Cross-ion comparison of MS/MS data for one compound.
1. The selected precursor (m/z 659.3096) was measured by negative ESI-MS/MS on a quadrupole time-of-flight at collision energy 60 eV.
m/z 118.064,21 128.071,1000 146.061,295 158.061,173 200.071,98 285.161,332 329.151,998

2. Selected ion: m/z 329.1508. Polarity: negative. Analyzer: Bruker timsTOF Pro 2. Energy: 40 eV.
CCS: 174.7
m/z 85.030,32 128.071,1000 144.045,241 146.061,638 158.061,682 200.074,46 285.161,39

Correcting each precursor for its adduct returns 330.1584 from 659.3096 as [2M-H]-, 330.1581 from 329.1508 as [M-H]-.
1. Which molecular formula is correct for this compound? C18H22N2O4
2. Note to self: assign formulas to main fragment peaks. from the [2M-H]- precursor, 329.151 C18H21N2O4-; 285.161 C17H21N2O2-; 158.061 C10H8NO-; 146.061 C9H8NO-; 128.071 C6H10NO2-
3. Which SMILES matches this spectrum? C1(CCC(=O)N2CCC(C)(C(=O)O)C2)Cc2ccccc2NC1=O
